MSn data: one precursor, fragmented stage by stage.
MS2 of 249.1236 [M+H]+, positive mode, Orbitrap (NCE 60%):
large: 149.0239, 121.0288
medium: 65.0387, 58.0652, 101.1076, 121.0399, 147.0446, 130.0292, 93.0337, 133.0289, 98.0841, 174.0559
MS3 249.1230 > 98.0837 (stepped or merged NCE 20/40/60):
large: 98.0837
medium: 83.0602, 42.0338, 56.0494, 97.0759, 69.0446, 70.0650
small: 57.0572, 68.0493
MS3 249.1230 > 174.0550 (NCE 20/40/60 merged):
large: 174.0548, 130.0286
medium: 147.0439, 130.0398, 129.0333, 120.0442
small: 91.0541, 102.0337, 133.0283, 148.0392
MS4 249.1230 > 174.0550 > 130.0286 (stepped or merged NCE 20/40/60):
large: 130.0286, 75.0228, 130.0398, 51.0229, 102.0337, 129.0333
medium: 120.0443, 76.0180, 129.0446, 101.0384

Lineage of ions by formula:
C13H17N2O3+ -(C8H7O3)-> C5H10N2+
C13H17N2O3+ -(C3H9NO)-> C10H8NO2+ -(C2H4O)-> C8H4NO+
{"formula": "C13H16N2O3", "smiles": "CN1CCN(C(=O)c2ccccc2C(=O)O)CC1"}
